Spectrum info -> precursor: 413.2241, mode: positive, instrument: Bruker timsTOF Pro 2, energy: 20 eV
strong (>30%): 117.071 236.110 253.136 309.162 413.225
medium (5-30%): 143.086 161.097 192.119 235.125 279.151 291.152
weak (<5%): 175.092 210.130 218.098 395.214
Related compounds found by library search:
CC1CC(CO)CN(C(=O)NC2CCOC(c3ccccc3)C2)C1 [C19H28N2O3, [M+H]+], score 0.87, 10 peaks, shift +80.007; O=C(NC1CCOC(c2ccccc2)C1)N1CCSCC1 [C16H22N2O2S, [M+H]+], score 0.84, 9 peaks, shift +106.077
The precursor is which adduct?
[M+H]+
Monoisotopic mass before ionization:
412.2162
Candidate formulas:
C24H29FN2O3 (+1.5 ppm), C16H36N4O4S2 (-2.4 ppm), C14H27F3N8O3 (+2.4 ppm), C15H33ClN6O5 (-7.9 ppm), C20H33FN4S2 (+9.1 ppm); 83 CHNOPSFCl formulas within 10 ppm
Determine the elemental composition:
C24H29FN2O3
Functional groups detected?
alcohol; urea; benzene ring; piperidine; aryl fluoride
Deduced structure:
O=C(NC1CCOC(c2ccccc2)C1)N1CCC(O)(Cc2ccc(F)cc2)CC1
